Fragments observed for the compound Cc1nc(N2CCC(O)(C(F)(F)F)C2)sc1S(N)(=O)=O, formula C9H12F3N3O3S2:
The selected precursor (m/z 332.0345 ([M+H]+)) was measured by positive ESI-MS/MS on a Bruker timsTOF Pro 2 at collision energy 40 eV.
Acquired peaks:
180.010:9 198.020:89 245.029:13 252.054:11[C9H11F3N2OS+] 274.012:11 294.019:18 314.025:31[C9H11F3N3O2S2+] 332.035:100[C9H13F3N3O3S2+]
